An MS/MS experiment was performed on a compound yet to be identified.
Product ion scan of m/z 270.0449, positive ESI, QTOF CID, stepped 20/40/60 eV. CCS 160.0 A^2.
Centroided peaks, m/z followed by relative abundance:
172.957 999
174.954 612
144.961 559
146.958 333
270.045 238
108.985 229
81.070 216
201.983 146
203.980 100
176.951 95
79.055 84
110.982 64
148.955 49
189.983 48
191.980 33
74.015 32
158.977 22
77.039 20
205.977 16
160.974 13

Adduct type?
[M+H-H2O]+
Write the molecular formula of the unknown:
C13H15Cl2NO2
Propose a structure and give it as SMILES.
CC1(O)CCN(C(=O)c2cc(Cl)cc(Cl)c2)CC1
